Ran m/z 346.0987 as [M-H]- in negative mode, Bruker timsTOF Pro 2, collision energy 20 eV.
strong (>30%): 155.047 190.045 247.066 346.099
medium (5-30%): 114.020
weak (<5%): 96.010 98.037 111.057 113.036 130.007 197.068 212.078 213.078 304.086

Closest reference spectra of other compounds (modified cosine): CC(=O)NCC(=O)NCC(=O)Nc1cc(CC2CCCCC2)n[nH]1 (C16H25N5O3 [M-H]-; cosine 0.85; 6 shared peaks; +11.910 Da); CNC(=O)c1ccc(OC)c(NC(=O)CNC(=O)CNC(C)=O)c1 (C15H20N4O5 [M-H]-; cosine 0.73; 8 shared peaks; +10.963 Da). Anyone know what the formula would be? C15H17N5O3S. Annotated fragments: 247.066 C11H11N4OS-, 190.045 C9H8N3S-, 155.047 C6H7N2O3-. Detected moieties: amide; benzene ring. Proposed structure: CC(=O)NCC(=O)NCC(=O)Nc1nnc(Cc2ccccc2)s1. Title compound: N-{[(5-benzyl-1,3,4-thiadiazol-2-yl)carbamoyl]methyl}-2-acetamidoacetamide.
